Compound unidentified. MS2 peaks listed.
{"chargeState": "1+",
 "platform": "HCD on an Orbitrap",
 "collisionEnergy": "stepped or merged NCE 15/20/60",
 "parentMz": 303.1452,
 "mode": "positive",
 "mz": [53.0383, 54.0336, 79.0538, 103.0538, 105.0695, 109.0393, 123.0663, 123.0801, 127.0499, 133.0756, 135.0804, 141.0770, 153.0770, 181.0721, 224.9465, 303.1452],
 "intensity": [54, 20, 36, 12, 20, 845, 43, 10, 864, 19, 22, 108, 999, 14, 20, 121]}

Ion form [M+H]+; neutral M computed as 303.1452 - 1.0073 = 302.1379.
The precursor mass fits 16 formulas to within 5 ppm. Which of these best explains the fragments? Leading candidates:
C15H18N4O3 +0.1 ppm, 99%
C15H26O2S2 +1.7 ppm, 37%
C10H19ClN8O +2.9 ppm, 71%
C9H19N8O2P +3.5 ppm, 99%
C12H19FN4O4 -3.7 ppm, 99%
Coverage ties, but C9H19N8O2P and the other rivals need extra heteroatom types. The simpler C15H18N4O3 is right (+0.1 ppm; RDBE 9).
Top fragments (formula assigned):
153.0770 C6H9N4O+, loss of C9H10O2
141.0770 C5H9N4O+, loss of C10H10O2
123.0663 C5H7N4+, loss of C10H12O3
109.0393 C5H5N2O+, loss of C10H14N2O2
79.0538 C6H7+, loss of C9H12N4O3
Cleaved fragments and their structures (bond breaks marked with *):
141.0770 *NNC(=O)c1cc(C)[nH]n1
109.0393 *C(=O)c1cc(C)[nH]n1
79.0538 *c1ccc(*)cc1
Annotation: CCc1ccc(OCC(=O)NNC(=O)c2cc(C)[nH]n2)cc1, C15H18N4O3
